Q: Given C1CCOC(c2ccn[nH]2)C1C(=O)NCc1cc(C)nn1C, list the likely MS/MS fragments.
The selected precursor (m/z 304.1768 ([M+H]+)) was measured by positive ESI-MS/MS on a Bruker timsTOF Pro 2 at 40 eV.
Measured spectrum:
109.077 (100, C6H9N2+), 135.092 (32, C8H11N2+), 152.082 (24, C7H10N3O+), 133.077 (20, C8H9N2+), 81.046 (15, C4H5N2+), 179.082 (11, C9H11N2O2+), 107.061 (11, C6H7N2+), 126.103 (9, C6H12N3+)
Collision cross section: 164.1
